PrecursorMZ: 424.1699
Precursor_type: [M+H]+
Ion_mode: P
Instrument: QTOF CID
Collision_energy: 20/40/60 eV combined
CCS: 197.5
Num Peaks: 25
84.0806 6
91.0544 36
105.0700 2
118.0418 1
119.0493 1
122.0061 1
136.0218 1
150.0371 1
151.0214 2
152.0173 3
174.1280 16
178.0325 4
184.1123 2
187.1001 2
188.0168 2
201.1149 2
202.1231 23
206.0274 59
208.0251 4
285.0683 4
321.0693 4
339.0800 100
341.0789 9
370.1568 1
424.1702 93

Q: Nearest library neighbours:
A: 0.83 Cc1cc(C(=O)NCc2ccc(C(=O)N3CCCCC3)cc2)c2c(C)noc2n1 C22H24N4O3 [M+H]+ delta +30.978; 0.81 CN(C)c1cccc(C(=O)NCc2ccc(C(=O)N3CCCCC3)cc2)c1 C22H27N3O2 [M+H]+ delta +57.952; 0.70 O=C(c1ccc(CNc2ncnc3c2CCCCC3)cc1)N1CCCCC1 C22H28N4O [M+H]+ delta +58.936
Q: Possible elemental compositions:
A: C23H25N3O3S (+2.3 ppm), C19H25N3O8 (-3.6 ppm), C15H30ClF3N3O3P (-9.3 ppm), C11H30ClN7O6S (-9.6 ppm); 160 CHNOPSFCl formulas within 10 ppm
Q: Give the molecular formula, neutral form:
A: C23H25N3O3S
Q: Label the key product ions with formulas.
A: 339.0800 C18H15N2O3S+; 206.0274 C10H8NO2S+; 91.0544 C7H7+
Q: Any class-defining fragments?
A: 91.0544 = benzyl/tropylium, 84.0806 = tetrahydropyridinium (piperidine type)
Q: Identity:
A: 4-oxo-N-{[4-(piperidine-1-carbonyl)phenyl]methyl}-2,3,4,5-tetrahydro-1,5-benzothiazepine-7-carboxamide
Q: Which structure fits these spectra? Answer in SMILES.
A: O=C1CCSc2ccc(C(=O)NCc3ccc(C(=O)N4CCCCC4)cc3)cc2N1
